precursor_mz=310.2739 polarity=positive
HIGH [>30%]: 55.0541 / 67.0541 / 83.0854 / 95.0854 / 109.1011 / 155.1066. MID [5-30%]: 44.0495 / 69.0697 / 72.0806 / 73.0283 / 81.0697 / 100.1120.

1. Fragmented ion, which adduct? [M+H]+
2. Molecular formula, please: C19H35NO2
3. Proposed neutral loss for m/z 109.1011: C11H23NO2
4. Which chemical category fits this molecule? Carboxylic acids and derivatives / Carboxylic acid derivatives
5. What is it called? dicyclomine
6. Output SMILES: CCN(CC)CCOC(=O)C1(C2CCCCC2)CCCCC1
7. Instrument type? Orbitrap ID-X
8. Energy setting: NCE 60%
